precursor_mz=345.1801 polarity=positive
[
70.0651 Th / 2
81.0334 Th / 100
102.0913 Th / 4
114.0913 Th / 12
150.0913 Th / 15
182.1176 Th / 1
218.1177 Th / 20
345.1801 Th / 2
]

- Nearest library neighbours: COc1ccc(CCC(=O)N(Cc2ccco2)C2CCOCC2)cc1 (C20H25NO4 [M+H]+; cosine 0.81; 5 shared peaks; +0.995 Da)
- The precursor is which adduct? [M+H]+
- Empirical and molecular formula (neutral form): C19H24N2O4
- Main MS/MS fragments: 218.1177 C13H16NO2+, 150.0913 C9H12NO+, 81.0334 C5H5O+
- Tentative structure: CCOc1ccccc1NC(=O)N(Cc1ccco1)C1CCOCC1
- Instrument: Orbitrap ID-X
- Collision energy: 20% (normalized)
